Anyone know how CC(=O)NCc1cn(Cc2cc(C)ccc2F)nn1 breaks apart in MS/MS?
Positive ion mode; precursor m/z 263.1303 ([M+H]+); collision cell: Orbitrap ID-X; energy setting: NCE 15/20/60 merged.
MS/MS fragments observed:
95.0487 10
103.0538 23
123.0602 100
136.0555 6
176.0872 46
204.0934 7
221.1200 37
263.1305 49
